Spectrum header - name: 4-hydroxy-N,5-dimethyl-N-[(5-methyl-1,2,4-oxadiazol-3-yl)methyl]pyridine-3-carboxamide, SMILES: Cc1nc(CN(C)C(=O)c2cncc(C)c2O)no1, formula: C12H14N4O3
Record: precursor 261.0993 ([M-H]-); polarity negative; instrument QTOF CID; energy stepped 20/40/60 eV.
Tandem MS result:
mz,intensity,formula
83.026,100,C3H3N2O-
108.046,4,C6H6NO-
126.067,4,C5H8N3O-
165.068,4,C8H9N2O2-
192.077,3,
205.073,6,C9H9N4O2-
219.089,12,C10H11N4O2-
261.100,10,C12H13N4O3-
CCS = 162.8
